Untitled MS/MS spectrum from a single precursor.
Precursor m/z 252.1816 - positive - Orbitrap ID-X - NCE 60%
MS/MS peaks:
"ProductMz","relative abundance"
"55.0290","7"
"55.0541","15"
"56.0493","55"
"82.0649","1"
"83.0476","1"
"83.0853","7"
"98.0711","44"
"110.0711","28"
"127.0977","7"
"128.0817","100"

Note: [M+H]+ assumed; M = 252.1816 - 1.0073 = 251.1743 Da.
Accurate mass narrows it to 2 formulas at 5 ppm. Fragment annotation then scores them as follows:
C12H21N5O -1.1 ppm, 100%
C11H25NO5 +4.2 ppm, 0%
A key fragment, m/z 98.0711, matches C4H8N3+ derived from C12H21N5O and has no counterpart in C11H25NO5.
On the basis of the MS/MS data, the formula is C12H21N5O (-1.1 ppm; 5 rings and double bonds).
Top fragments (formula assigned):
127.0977 C5H11N4+, loss of C7H11NO
110.0711 C5H8N3+, loss of C7H14N2O
98.0711 C4H8N3+, loss of C8H14N2O
83.0853 C6H11+, loss of C6H11N5O
56.0493 C3H6N+, loss of C9H16N4O
55.0541 C4H7+, loss of C8H15N5O
55.0290 C2H3N2+, loss of C10H19N3O
Matched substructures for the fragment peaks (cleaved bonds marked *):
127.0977 *NCc1nc(CC)n[nH]1
110.0711 *Cc1nc(CC)n[nH]1
98.0711 *c1nc(CC)n[nH]1
83.0853 *C1(C)CCCC1
Hence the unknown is c1(CC)n[nH]c(CNC(=O)NC2(C)CCCC2)n1, corresponding to C12H21N5O.
